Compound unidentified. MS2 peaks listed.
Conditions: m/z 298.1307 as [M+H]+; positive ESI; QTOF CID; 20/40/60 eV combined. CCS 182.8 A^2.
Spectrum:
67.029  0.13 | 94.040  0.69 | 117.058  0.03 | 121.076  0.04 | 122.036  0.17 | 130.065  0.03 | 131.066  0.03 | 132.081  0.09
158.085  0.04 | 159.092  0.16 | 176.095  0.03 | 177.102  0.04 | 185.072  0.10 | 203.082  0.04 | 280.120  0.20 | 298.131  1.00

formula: C15H15N5O2
smiles: Nc1nccnc1C(=O)Nc1ccc2c(c1)CCCC(=O)N2
